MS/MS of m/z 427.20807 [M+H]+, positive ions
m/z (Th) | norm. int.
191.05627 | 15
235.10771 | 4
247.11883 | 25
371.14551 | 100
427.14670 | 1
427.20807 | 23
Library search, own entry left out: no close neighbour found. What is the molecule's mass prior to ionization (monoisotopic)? 426.2016. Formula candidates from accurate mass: C22H27FN6S (+1.4 ppm), C21H26N6O4 (-1.8 ppm), C21H32ClFN4S (-2.9 ppm), C18H27FN6O5 (-4.5 ppm); 64 CHNOPSFCl formulas within 5 ppm. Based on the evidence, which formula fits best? C21H26N6O4. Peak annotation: 371.14551 C17H19N6O4+, 247.11883 C12H15N4O2+, 235.10771 C12H15N2O3+, 191.05627 C8H7N4O2+. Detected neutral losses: C4H8 (butene) to 371.14551. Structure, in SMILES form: CC(C)(C)n1ncc2c(=O)n(CCC(=O)N3CCN(C(=O)c4ccco4)CC3)cnc21. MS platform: Orbitrap ID-X. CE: NCE 15.
